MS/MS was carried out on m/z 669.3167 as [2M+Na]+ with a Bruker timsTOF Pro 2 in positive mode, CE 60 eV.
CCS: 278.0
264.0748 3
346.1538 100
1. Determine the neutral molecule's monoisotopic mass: 323.1634
2. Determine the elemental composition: C19H21N3O2
3. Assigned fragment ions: 346.1538 C19H21N3NaO2+; 264.0748 C13H11N3NaO2+
4. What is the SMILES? Cc1cc(=O)c(C(=O)N2CC3C(C2)C3(C)C)nn1-c1ccccc1
